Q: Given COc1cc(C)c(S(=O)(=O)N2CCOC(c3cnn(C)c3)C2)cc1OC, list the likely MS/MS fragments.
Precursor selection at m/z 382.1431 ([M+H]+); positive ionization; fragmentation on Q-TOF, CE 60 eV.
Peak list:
78.046: 40 | 79.055: 23 | 80.049: 22 | 83.060: 18 | 91.054: 19 | 93.034: 16 | 95.061: 42 | 105.045: 15 | 107.050: 41 | 107.061: 51 | 108.057: 50 | 109.077: 49 | 111.056: 43 | 119.060: 16 | 121.029: 92 | 136.052: 100 | 136.088: 93 | 139.076: 21 | 151.076: 65 | 167.071: 26
Collision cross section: 191.2
